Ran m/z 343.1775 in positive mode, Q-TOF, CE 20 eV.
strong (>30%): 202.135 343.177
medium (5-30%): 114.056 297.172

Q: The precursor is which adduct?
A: [M+H]+
Q: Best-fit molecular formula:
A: C18H22N4O3
Q: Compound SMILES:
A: Cc1cc(C)cc(-n2nc(NC(=O)C3CCC(C(=O)O)N3)cc2C)c1
